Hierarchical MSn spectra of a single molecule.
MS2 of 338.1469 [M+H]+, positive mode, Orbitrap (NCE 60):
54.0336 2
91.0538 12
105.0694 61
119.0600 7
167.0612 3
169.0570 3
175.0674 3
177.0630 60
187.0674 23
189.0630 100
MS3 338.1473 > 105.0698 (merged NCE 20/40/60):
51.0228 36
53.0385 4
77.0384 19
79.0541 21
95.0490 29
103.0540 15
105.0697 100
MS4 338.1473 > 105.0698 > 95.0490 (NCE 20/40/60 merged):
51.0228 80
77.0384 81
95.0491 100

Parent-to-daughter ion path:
C17H19F3N3O+ -(C9H10F3N3O)-> C8H9+
Q: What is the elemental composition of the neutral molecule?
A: C17H18F3N3O
Q: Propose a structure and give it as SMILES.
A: FC(F)(F)c1cc(C)nc(CCNC(=O)CCc2ccccc2)n1
